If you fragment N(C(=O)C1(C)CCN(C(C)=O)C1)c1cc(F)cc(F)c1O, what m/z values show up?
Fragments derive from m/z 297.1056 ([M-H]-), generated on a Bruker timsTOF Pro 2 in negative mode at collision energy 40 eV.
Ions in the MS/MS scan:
{"peak_mz": [143.0187, 144.0267, 154.0108, 156.0268, 170.0054, 208.0577, 212.0521, 237.0839, 255.0949],
 "intensity": [24, 100, 23, 16, 20, 14, 4, 19, 64],
 "ion": ["C6H3F2NO-", "C6H4F2NO-", "C7H2F2NO-", "C7H4F2NO-", "C7H2F2NO2-", "C11H8F2NO-", "", "C12H11F2N2O-", "C12H13F2N2O2-"]}
Collision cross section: 177.3
